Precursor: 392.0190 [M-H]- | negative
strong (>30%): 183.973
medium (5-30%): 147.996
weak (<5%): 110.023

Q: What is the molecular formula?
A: C15H12Cl2F3N3O2
Q: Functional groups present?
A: amide; lactam; benzene ring; indole; trifluoromethyl; aryl chloride
Q: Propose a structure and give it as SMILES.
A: O=C(NC1CCN(CC(F)(F)F)C1=O)c1[nH]c2ccc(Cl)cc2c1Cl
Q: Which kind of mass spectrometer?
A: Bruker timsTOF Pro 2
Q: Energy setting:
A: 40 eV
Q: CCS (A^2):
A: 186.6
